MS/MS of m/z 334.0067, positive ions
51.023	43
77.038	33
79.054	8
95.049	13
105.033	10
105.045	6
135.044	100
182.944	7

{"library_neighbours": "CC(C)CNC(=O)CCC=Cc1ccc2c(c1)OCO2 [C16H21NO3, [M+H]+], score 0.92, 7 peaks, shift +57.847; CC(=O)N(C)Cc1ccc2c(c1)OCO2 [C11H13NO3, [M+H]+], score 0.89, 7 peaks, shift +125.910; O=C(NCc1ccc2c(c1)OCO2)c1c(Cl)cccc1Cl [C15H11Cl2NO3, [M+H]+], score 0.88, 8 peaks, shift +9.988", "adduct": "[M+H]+", "formula": "C15H12BrNO3", "precursor_ion": "C15H13BrNO3+", "fragments": "182.944 C7H4BrO+, 135.044 C8H7O2+, 105.033 C7H5O+, 95.049 C6H7O+, 79.054 C6H7+, 77.038 C6H5+", "diagnostic_ions": "135.044 = methylenedioxybenzyl or methoxybenzoyl; 105.033 = benzoyl; 77.038 = phenyl", "name": "N-(1,3-benzodioxol-5-ylmethyl)-3-bromobenzamide", "smiles": "O=C(NCc1ccc2c(c1)OCO2)c1cccc(Br)c1", "instrument": "Orbitrap ID-X, MSn scans merged into one pseudo-MS2", "collision_energy": "stepped or merged NCE 20/30/40/60"}
